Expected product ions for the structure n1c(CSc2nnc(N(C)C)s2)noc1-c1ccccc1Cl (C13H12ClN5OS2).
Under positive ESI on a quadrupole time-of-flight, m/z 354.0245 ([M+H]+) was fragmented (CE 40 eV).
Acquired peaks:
strong (>30%): 88.0217 138.9952
medium (5-30%): 138.0112 162.0165 [C4H8N3S2+] 161.0084 110.9998 [C6H4Cl+] 140.0044 98.0715 72.9983 130.0435 [C4H8N3S+]
weak (<5%): 95.0607 71.0605 131.9816 [C3H4N2S2+] 104.0405 163.0118 236.9888 174.0163 [C5H8N3S2+]
CCS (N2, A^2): 172.4
